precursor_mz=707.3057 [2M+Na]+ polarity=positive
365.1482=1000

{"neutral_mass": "342.1580", "formula": "C19H22N2O4", "instrument": "Bruker timsTOF Pro 2", "collision_energy": "40 eV", "ccs": "244.3"}
